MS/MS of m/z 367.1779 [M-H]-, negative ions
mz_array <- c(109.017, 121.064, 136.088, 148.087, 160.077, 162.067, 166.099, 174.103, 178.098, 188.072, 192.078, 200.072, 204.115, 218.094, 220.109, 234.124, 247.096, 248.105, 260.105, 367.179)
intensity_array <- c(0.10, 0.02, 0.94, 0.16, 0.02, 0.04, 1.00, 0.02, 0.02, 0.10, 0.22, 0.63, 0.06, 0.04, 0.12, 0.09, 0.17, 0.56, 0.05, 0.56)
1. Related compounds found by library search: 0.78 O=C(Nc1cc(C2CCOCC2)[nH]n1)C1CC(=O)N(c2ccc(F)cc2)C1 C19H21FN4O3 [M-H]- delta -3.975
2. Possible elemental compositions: C20H24N4O3 (+0.9 ppm), C10H25FN10O2S (-4.1 ppm), C18H21FN8 (-5.8 ppm), C13H29N4O6P (+7.3 ppm), C15H30F2N4S2 (-7.7 ppm); 58 CHNOPSFCl formulas within 10 ppm
3. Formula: C20H24N4O3
4. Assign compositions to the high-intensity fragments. 248.105 C12H14N3O3-; 247.096 C15H11N4-; 220.109 C11H14N3O2-; 200.072 C12H10NO2-; 192.078 C9H10N3O2-; 166.099 C8H12N3O-; 148.087 C8H10N3-; 136.088 C7H10N3-
5. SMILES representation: O=C(Nc1cc(C2CCOCC2)[nH]n1)C1CC(=O)N(Cc2ccccc2)C1
6. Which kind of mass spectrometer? Bruker timsTOF Pro 2
7. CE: 40 eV
8. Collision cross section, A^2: 200.7
